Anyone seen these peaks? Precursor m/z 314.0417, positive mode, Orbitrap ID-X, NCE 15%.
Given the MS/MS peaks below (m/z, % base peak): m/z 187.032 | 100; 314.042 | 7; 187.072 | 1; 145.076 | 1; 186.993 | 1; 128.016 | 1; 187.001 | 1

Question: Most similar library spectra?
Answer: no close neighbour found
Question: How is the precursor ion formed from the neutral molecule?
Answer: [M+H]+
Question: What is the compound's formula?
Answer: C15H11N3OS2
Question: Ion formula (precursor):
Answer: C15H12N3OS2+
Question: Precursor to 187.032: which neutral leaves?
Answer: C5H5NOS
Question: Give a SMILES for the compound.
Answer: O=C(NC(=S)Nc1cccc2ncccc12)c1cccs1
